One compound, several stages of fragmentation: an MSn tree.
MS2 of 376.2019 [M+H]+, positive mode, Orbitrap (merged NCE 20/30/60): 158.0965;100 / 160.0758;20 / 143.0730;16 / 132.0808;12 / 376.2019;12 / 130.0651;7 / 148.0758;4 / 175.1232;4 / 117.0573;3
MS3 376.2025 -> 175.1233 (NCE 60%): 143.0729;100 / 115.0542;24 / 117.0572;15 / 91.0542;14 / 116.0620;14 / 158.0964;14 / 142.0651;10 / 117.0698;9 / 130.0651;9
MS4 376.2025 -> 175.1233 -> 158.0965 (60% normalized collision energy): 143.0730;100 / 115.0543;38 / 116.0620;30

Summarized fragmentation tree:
C23H26N3O2+ -(C12H11NO2)-> C11H15N2+ -(H3N)-> C11H12N+
Which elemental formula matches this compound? C23H25N3O2. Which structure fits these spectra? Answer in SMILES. COc1cccc2ccn(CCC(=O)NCCc3cn(C)c4ccccc34)c12.
